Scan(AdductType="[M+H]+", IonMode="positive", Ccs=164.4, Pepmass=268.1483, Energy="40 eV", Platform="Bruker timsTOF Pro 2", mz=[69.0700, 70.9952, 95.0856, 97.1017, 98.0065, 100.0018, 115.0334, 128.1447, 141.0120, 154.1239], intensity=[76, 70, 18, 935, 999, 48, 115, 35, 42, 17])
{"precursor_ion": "C13H22N3OS+", "formula": "C13H21N3OS", "rdbe": "5", "groups": "urea, thiazole", "smiles": "CN(C(=O)NCc1cscn1)C1CCCCCC1"}
